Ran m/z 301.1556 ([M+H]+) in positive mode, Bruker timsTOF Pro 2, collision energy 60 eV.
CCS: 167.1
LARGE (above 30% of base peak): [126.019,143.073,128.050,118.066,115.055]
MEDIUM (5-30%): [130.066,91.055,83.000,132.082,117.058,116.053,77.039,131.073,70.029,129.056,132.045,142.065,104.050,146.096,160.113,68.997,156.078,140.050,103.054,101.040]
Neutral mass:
300.1474
Best-matching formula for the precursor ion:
C17H21N2O3+
Which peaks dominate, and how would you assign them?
143.073 C10H9N+; 128.050 C9H6N+; 126.019 C5H4NO3+; 118.066 C8H8N+; 115.055 C9H7+
The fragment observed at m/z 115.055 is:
C9H7+
Loss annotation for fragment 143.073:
C7H12NO3
Informative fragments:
77.039 = phenyl
Identify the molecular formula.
C17H20N2O3
Q: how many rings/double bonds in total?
9
Moieties:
amide, methoxy, benzene ring
Give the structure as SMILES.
COc1cc(C(=O)N2c3ccccc3C(C)(C)CC2C)on1
